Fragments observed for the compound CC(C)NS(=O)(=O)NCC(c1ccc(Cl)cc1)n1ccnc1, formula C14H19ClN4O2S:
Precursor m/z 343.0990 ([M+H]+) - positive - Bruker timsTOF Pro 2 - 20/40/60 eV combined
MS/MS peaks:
69.0459  178
91.0550  77
117.0583  255
118.0659  338
119.0738  643
139.0318  143
152.0272  154
153.0345  105
154.0427  999
233.0150  257
275.0618  470
343.0993  279
